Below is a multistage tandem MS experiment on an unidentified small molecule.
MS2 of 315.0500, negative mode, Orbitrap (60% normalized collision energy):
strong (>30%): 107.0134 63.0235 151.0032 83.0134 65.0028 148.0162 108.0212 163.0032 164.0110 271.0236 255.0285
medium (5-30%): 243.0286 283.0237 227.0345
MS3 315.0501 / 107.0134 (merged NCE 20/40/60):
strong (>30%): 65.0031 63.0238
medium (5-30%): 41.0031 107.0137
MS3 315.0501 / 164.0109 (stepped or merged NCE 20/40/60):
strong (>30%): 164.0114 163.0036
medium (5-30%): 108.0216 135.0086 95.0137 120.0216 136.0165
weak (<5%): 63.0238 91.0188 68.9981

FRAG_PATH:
C16H11O7-, minus C10H8O5 gives C6H3O2-
C16H11O7-, minus C8H7O3 gives C8H4O4-
- Which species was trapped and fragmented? [M-H]-
- Assigned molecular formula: C16H12O7
- What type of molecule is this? Flavones
- Inferred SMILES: COc1cc(-c2oc3cc(O)cc(O)c3c(=O)c2O)ccc1O
- Title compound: Isorhamnetin
- Occurs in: Ginkgo biloba, Hippophae rhamnoides, among others
